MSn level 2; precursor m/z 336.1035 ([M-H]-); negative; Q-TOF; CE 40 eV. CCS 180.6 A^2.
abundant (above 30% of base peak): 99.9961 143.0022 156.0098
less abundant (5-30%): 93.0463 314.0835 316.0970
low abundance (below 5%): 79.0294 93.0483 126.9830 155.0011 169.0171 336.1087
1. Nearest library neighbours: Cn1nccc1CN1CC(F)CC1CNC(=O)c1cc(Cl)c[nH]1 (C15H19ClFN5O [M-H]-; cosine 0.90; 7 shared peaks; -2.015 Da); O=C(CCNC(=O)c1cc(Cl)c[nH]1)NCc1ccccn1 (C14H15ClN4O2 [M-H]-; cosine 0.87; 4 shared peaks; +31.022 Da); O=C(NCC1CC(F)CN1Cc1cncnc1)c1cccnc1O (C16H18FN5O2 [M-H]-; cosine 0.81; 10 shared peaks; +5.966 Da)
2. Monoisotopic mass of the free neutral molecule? 337.1106
3. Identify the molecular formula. C15H17ClFN5O
4. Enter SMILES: O=C(NCC1CC(F)CN1Cc1cncnc1)c1cc(Cl)c[nH]1
